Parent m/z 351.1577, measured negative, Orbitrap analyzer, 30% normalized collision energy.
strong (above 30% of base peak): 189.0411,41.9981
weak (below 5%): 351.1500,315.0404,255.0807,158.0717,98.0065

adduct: [M-H]-
formula: C18H20N6O2
smiles: O=C(NCc1nc(-c2ccco2)n[nH]1)N1CCC(c2ccccn2)CC1
